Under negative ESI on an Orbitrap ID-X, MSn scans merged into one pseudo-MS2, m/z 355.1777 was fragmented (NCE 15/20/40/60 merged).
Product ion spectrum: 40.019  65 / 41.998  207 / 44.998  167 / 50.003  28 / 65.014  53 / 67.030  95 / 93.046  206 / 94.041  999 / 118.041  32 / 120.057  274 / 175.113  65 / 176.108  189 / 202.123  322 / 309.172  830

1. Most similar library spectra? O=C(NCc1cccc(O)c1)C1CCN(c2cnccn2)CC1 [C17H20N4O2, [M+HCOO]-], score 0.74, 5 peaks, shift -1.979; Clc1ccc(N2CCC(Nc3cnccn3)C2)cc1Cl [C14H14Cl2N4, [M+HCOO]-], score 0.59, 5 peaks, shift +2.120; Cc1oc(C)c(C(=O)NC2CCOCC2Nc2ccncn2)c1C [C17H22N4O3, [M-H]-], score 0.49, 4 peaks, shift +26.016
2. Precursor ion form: [M+HCOO]-
3. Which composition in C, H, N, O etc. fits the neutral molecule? C18H22N4O
4. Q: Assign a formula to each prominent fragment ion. 309.172 C18H21N4O-, 202.123 C13H16NO-, 176.108 C11H14NO-, 120.057 C6H6N3-, 94.041 C4H4N3-, 93.046 C5H5N2-, 67.030 C3H3N2-, 41.998 CNO-
5. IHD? 10
6. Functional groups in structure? amide, benzene ring, pyrimidine
7. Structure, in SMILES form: CC(C)(C)c1ccc(C(=O)N2CC(Nc3ccncn3)C2)cc1
